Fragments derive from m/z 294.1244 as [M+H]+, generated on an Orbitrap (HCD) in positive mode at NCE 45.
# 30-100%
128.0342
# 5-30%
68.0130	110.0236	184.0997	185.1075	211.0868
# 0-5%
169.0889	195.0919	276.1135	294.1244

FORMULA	C17H15N3O2
SMILES	Cc1ocnc1C(=O)Nc1ccc(Cc2ccncc2)cc1
